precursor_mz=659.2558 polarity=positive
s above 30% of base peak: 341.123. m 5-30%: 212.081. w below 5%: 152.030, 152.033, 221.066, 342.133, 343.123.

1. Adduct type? [2M+Na]+
2. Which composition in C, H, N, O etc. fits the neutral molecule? C15H18N4O4
3. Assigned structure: N#Cc1ccc(OC2CCN(C(=O)NCCCC(=O)O)C2)nc1
4. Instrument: Bruker timsTOF Pro 2
5. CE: stepped 20/40/60 eV
6. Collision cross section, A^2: 244.7
